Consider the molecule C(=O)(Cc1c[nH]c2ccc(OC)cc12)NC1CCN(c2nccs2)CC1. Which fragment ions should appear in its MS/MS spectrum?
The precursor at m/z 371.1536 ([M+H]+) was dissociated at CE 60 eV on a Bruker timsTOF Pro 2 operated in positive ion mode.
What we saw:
Mass: 86.007 90.047 113.017 117.057 139.033 145.052 160.076 167.064
Abundance: 0.056 0.033 0.550 0.305 0.126 0.715 1.000 0.085
Collision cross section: 177.1
